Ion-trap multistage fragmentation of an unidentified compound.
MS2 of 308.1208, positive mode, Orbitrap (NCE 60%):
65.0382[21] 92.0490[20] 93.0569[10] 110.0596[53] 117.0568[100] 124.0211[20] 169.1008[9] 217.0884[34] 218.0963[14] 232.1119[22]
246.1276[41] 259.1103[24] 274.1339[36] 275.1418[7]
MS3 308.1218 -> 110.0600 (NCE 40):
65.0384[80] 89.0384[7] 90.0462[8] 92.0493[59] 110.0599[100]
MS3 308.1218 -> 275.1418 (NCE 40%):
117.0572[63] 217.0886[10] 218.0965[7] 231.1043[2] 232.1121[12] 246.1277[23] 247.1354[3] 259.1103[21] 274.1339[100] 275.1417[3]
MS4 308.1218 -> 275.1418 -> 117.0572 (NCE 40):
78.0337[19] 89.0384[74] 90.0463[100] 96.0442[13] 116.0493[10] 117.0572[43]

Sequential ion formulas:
C18H18N3S+ -(HS)-> C18H17N3+
ADDUCT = [M+H]+
FORMULA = C18H17N3S
NAME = 3-(4-ethylphenyl)-6-(pyridin-2-ylmethylsulfanyl)pyridazine
SMILES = c1ccnc(CSc2ccc(-c3ccc(CC)cc3)nn2)c1
